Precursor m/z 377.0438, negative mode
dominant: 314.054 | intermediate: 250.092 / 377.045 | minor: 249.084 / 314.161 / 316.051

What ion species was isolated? [M-H]-
Formula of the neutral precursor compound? C17H15FN2O3S2
Q: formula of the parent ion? C17H14FN2O3S2-
double_bond_equivalents: 11
functional_groups: aniline nitrogen, sulfonamide, benzene ring, pyridine, aryl fluoride
Exam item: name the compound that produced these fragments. 8-fluoro-N-[3-(methanesulfinylmethyl)phenyl]quinoline-5-sulfonamide
Report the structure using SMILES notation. c1ccc(CS(C)=O)cc1NS(=O)(=O)c1ccc(F)c2ncccc12
Instrument: Bruker timsTOF Pro 2
Which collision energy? 20 eV
Collision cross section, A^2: 181.0
